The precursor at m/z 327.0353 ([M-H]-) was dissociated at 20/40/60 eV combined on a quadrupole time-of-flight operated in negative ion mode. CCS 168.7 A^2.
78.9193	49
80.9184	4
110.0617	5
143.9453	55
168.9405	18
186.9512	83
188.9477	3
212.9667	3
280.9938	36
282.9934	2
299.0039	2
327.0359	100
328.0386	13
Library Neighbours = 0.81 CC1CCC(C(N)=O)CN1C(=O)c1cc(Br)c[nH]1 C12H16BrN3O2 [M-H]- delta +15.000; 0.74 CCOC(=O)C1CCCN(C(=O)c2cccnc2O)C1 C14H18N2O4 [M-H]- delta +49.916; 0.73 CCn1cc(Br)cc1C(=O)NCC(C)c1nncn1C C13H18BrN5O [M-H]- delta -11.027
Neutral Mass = 328.0423
Formula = C13H17BrN2O3
Fragments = 280.9938 C11H10BrN2O2-, 186.9512 C5H4BrN2O-, 168.9405 C5H2BrN2-, 143.9453 C4H3BrN-, 78.9193 Br-
Smiles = CCOC(=O)C1CCCN(C(=O)c2cc(Br)c[nH]2)C1
